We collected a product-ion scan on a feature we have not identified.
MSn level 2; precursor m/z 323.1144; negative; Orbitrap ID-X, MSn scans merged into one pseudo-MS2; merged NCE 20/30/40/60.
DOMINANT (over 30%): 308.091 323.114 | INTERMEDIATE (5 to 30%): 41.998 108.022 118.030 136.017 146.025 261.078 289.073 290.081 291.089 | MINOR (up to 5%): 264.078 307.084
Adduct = [M-H]-
Neutral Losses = CH3 (a methyl radical) to 308.091, CH4O (methanol) to 291.089
Formula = C17H16N4O3
Smiles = COc1ccc(O)c(C(=O)NCc2ccc(-n3ccnc3)nc2)c1
